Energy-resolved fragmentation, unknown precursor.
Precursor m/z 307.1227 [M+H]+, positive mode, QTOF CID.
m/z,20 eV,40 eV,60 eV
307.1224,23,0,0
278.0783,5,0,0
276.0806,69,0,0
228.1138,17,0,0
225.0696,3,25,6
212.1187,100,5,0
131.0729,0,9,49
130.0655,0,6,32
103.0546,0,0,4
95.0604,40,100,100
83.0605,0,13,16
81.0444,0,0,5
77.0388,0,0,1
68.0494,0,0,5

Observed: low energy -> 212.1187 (C13H14N3+) base peak; high energy -> 95.0604 (C5H7N2+) base peak.
{"fragments": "276.0806 C13H14N3O2S+, 225.0696 C10H13N2O2S+, 212.1187 C13H14N3+, 131.0729 C9H9N+, 130.0655 C9H8N+, 95.0604 C5H7N2+, 83.0605 C4H7N2+", "formula": "C14H18N4O2S", "smiles": "c12ccc(S(=O)(=O)NC)cc1CCN2Cc1cncn1C"}
